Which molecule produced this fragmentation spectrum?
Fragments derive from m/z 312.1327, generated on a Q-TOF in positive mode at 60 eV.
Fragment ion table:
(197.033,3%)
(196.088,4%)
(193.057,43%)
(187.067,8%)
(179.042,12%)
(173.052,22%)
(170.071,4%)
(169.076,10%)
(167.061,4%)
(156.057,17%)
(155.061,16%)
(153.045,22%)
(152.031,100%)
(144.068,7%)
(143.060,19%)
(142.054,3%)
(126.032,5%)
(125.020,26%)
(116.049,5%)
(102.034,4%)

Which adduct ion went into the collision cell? [M+H]+. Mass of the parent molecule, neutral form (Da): 311.1245. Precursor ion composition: C15H17F3N3O+. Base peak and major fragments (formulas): 193.057 C10H7F2N2+; 169.076 C11H9N2+; 143.060 C9H7N2+. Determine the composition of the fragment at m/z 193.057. C10H7F2N2+. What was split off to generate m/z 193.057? C5H10FNO. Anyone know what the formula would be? C15H16F3N3O. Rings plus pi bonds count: 8. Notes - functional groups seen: amide, aniline nitrogen, nitrile, benzene ring, piperazine, trifluoromethyl. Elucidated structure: CCC(=O)N1CCN(c2ccc(C#N)cc2C(F)(F)F)CC1.
